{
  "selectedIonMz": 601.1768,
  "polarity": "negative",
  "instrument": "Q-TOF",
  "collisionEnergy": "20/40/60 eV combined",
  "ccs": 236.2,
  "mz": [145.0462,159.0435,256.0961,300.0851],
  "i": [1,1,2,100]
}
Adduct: [2M-H]-
Neutral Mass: 301.0926
Formula: C14H14F3NO3
Fragments: 300.0851 C14H13F3NO3-
Smiles: CC(NC(=O)C1CC1c1ccccc1C(F)(F)F)C(=O)O
